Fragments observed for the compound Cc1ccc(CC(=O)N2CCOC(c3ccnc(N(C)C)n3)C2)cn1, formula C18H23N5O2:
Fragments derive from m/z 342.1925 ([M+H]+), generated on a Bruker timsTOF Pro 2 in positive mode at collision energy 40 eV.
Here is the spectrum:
m=72.045;h=0.05
m=77.037;h=0.04
m=79.053;h=0.03
m=97.077;h=0.03
m=106.066;h=0.64
m=124.087;h=0.10
m=133.077;h=0.07
m=134.061;h=1.00
m=136.087;h=0.04
m=138.103;h=0.49
m=150.104;h=0.03
m=154.098;h=0.08
m=166.098;h=0.25
m=177.103;h=0.28
m=209.140;h=0.41
CCS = 170.7
